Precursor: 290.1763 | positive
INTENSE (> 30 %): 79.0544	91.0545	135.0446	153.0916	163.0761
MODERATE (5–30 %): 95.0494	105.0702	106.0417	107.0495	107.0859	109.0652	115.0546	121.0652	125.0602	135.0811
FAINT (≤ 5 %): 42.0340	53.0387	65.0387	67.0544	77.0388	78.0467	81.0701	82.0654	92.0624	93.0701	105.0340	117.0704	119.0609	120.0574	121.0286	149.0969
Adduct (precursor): [M+H]+. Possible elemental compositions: C10H23N7OS (+1.9 ppm), C17H23NO3 (+4.3 ppm), C15H20FN5 (-4.3 ppm); 4 CHNOPSFCl formulas within 5 ppm. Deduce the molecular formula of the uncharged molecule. C17H23NO3. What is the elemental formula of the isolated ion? C17H24NO3+. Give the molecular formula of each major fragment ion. 163.0761 C10H11O2+, 135.0446 C8H7O2+, 91.0545 C7H7+. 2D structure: CCOc1cc(C(=O)N2CCC3(CCO3)CC2)ccc1C. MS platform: Orbitrap ID-X. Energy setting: NCE 60%.
